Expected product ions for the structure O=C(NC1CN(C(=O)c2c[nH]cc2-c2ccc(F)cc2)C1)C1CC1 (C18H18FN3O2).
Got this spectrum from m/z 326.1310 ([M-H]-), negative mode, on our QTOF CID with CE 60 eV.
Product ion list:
strong (>30%): 160.0562 [C10H7FN-] 185.0511 [C11H6FN2-] 110.0607 [C6H8NO-]
medium (5-30%): 83.0508 [C5H7O-] 158.0406 [C10H5FN-] 133.0465 84.0459 [C4H6NO-]
weak (<5%): 227.0617
